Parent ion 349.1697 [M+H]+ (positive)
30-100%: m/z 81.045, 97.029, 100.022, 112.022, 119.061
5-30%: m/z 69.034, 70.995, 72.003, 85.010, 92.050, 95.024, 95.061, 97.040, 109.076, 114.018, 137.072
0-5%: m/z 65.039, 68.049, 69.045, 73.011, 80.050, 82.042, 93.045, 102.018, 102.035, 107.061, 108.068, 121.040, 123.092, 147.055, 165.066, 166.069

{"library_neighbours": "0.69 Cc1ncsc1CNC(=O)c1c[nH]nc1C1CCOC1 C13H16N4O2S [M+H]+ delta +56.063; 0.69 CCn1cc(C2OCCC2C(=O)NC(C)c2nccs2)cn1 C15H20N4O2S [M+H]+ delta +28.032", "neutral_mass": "348.1620", "formula": "C17H24N4O2S", "precursor_ion": "C17H25N4O2S+", "fragments": "119.061 C7H7N2+, 112.022 C5H6NS+, 109.076 C6H9N2+, 100.022 C4H6NS+, 97.029 C5H5O2+, 95.024 C4H3N2O+, 92.050 C6H6N+, 81.045 C4H5N2+", "smiles": "Cc1csc(CN(C)C(=O)C2CCOC2c2cnn(C(C)C)c2)n1", "instrument": "Bruker timsTOF Pro 2", "collision_energy": "60 eV", "ccs": "183.4"}
